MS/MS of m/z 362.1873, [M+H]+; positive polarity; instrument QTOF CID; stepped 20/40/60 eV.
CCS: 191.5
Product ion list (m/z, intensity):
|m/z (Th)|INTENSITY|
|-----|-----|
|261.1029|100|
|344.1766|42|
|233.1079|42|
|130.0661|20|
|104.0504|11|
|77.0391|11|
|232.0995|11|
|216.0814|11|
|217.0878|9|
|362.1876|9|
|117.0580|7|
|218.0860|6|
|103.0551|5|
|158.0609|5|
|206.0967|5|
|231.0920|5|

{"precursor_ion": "C22H24N3O2+", "neutral_losses": "H2O (water) to 344.1766", "formula": "C22H23N3O2", "rdbe": "13", "smiles": "Cc1ccccc1-c1nn(-c2ccccc2)cc1C(=O)NCC1(CO)CC1"}
